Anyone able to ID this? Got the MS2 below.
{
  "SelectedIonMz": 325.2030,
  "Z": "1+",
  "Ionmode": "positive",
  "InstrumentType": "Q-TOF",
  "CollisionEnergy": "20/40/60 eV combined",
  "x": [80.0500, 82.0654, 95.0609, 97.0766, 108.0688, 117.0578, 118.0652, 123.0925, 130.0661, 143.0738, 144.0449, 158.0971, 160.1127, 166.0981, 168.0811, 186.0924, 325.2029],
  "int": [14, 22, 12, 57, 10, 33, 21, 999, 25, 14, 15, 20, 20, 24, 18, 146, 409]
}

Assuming [M+H]+, what neutral mass results? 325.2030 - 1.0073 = 324.1957 Da.
Elemental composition C19H24N4O (+2.2 ppm, RDBE 10), picked from 24 formulas within 10 ppm.
Sub-formulas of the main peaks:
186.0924 C12H12NO+, loss of C7H13N3
123.0925 C7H11N2+, loss of C12H14N2O
117.0578 C8H7N+, loss of C11H18N3O
97.0766 C5H9N2+, loss of C14H16N2O
Structure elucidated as CCCn1c(C(=O)NC(C)c2cn(C)nc2C)cc2ccccc21; its formula is C19H24N4O.
